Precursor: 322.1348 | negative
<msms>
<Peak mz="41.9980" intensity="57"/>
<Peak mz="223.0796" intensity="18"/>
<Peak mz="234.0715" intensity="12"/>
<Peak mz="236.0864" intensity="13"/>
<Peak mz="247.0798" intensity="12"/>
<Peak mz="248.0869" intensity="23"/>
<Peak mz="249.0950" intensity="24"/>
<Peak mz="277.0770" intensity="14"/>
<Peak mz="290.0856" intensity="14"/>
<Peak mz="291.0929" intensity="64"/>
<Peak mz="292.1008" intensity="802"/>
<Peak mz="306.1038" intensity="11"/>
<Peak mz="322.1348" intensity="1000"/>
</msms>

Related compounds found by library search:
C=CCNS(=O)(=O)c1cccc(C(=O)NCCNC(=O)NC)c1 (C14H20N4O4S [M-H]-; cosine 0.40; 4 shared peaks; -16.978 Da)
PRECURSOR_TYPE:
[M-H]-
Monoisotopic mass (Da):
323.1434
Deduce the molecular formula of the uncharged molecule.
C19H18FN3O
Parent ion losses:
CH5N (methylamine) to 291.0929
What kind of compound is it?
Organoheterocyclic compounds > Indoles and derivatives > Indoles
functional_groups:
lactam, secondary amine, benzene ring, indole, aryl fluoride
Name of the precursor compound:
Rucaparib
Assigned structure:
CNCc1ccc(-c2[nH]c3cc(F)cc4c3c2CCNC4=O)cc1
MS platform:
Orbitrap ID-X
Collision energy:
stepped or merged NCE 20/45/60
